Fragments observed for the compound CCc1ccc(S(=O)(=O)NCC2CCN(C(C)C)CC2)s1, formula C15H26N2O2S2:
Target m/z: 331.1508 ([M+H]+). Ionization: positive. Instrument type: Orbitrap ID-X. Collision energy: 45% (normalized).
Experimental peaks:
> 30 %: 98.096	140.143
5–30 %: 331.150	96.081	174.988	177.069
≤ 5 %: 141.138	289.104	44.049	69.070	86.096	56.049
